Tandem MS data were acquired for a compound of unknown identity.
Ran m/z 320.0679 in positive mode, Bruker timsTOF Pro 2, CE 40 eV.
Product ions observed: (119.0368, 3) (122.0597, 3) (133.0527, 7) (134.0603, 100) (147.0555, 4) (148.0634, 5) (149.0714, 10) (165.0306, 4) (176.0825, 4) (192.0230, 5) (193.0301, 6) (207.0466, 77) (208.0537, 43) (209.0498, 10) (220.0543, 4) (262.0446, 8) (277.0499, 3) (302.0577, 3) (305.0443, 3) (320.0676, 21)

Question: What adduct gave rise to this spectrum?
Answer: [M+H]+
Question: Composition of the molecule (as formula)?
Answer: C12H12F3N3O2S
Question: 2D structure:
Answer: c1cc(OC)ccc1-c1nnc(SCC(O)C(F)(F)F)[nH]1
Question: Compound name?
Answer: 1,1,1-trifluoro-3-{[5-(4-methoxyphenyl)-4H-1,2,4-triazol-3-yl]sulfanyl}propan-2-ol
